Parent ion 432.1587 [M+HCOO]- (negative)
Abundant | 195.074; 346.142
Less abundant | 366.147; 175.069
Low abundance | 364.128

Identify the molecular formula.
C18H24F3N3OS
Resolved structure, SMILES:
CSC1CCCC(NC(=O)C2CCc3nc(C)nc(C(F)(F)F)c3C2)C1
Can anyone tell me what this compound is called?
2-methyl-N-[3-(methylsulfanyl)cyclohexyl]-4-(trifluoromethyl)-5,6,7,8-tetrahydroquinazoline-6-carboxamide
MS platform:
Bruker timsTOF Pro 2
Collision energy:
40 eV
CCS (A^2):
202.4
